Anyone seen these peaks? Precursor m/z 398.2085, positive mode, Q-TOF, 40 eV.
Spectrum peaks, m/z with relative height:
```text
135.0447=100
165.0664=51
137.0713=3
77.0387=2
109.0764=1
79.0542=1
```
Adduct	[M+H]+
Candidate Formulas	C12H28FN9O3S (-1.9 ppm), C22H27N3O4 (+2.7 ppm), C22H30ClF2NO (+7.1 ppm), C21H30F2NO2P (+7.6 ppm); 74 CHNOPSFCl formulas within 10 ppm
Formula	C22H27N3O4
Precursor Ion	C22H28N3O4+
Fragments	165.0664 C8H9N2O2+, 135.0447 C8H7O2+
Diagnostic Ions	135.0447 = methylenedioxybenzyl or methoxybenzoyl
Smiles	Cc1ccn(C)c(=O)c1NC(=O)N(Cc1ccc2c(c1)OCO2)C1CCCCC1
